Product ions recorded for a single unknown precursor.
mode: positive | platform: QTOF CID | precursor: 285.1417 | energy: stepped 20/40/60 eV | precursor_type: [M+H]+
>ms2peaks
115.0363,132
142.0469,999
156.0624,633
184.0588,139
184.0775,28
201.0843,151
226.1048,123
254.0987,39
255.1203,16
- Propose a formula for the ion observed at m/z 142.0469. C7H6F2N+
- Identify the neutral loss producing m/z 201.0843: C5H8O
- What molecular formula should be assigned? C14H18F2N2O2
- RDBE: 6
- Deduced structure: CCCCC(=O)NC(C(=O)NC)c1ccc(F)c(F)c1
